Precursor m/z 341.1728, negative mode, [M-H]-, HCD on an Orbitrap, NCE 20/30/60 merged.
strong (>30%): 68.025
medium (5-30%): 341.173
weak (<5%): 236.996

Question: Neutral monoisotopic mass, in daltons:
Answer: 342.1804
Question: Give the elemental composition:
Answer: C17H22N6O2
Question: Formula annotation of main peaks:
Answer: 68.025 C2H2N3-
Question: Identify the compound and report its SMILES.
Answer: NC(=O)C1CCCN(c2ccc(C(=O)NCCn3cncn3)cc2)C1
